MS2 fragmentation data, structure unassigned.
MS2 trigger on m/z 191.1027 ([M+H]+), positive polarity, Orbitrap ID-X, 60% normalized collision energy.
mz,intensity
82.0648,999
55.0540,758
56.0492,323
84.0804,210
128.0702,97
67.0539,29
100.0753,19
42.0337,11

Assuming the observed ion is [M+H]+, M is 191.1027 - 1.0073 = 190.0954 Da.
There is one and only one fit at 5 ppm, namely C7H14N2O4 (error +0.4 ppm, RDBE 2).
Assign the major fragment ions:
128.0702 C6H10NO2+, loss of CH5NO2
84.0804 C5H10N+, loss of C2H5NO4
82.0648 C5H8N+, loss of C2H7NO4
56.0492 C3H6N+, loss of C4H9NO4
55.0540 C4H7+, loss of C3H8N2O4
Which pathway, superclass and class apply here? Amino acids and Peptides; Small peptides; Aminoacids
Top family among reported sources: Streptomycetaceae
The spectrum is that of 2,6-Diaminopimelic acid, C7H14N2O4, SMILES NC(CCCC(N)C(=O)O)C(=O)O.
